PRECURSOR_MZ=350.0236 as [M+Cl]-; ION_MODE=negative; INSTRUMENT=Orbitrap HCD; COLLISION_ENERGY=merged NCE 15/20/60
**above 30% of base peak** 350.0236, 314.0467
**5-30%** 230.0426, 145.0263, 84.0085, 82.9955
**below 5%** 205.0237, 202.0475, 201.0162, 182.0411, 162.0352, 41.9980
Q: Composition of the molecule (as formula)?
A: C14H12F3NO2S
Q: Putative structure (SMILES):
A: O=C(NCC(O)c1cccs1)c1cccc(C(F)(F)F)c1
